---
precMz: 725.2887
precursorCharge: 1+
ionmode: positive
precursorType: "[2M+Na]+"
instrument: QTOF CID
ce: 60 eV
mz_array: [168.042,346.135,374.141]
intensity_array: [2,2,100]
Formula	C19H18FN5O
Groups	amide, aniline nitrogen, benzene ring, piperazine, aryl fluoride
Smiles	C1CN(C(=O)c2cn(-c3ccccc3)nn2)CCN1c1ccccc1F
Name	1-(2-fluorophenyl)-4-(1-phenyl-1H-1,2,3-triazole-4-carbonyl)piperazine
